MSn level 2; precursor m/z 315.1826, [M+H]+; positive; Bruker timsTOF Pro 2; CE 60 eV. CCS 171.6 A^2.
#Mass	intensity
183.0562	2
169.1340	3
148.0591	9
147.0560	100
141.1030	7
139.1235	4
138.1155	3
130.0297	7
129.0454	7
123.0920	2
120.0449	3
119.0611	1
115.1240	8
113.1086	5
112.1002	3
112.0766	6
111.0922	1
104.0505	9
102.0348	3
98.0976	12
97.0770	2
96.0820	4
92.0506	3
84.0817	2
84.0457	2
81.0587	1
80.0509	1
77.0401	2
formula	C17H22N4O2
fragments	147.0560 C8H7N2O+; 141.1030 C7H13N2O+; 130.0297 C8H4NO+; 129.0454 C8H5N2+; 115.1240 C6H15N2+; 113.1086 C6H13N2+; 112.0766 C6H10NO+; 98.0976 C6H12N+
smiles	CC1CN(C(=O)CCn2cnc3ccccc3c2=O)CC(C)N1
name	3-[3-(3,5-dimethylpiperazin-1-yl)-3-oxopropyl]-3,4-dihydroquinazolin-4-one
